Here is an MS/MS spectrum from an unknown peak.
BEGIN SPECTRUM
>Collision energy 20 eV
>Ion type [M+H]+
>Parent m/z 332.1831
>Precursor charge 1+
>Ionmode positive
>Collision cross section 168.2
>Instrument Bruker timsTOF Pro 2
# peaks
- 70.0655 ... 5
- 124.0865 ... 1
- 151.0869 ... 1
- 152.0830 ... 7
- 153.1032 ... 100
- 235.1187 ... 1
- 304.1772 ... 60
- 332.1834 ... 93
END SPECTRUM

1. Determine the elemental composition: C15H21N7O2
2. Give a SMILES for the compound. CN(C)Cc1cc(OC2CCN(C(=O)Cn3cnnn3)C2)ccn1
